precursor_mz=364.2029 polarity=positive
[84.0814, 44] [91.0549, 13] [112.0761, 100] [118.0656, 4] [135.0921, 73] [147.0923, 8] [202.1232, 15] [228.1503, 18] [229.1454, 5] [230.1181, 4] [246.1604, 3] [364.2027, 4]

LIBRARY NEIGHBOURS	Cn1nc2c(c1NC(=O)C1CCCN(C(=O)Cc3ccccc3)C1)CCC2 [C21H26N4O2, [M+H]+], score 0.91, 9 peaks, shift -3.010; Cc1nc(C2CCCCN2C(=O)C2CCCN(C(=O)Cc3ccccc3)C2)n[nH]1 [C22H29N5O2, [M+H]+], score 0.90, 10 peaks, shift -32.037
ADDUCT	[M+H]+
NEUTRAL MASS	363.1947
CANDIDATE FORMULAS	C11H28ClF2N7O2 (-1.3 ppm), C22H25N3O2 (+2.6 ppm), C15H22FN9O (+6.9 ppm); 42 CHNOPSFCl formulas within 10 ppm
FORMULA	C22H25N3O2
FRAGMENTS	228.1503 C14H18N3+; 202.1232 C13H16NO+; 135.0921 C8H11N2+; 112.0761 C6H10NO+; 84.0814 C5H10N+
SMILES	O=C(Nc1cc2c(cn1)CCC2)C1CCCN(C(=O)Cc2ccccc2)C1
INSTRUMENT	Bruker timsTOF Pro 2
COLLISION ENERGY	40 eV
CCS	182.7
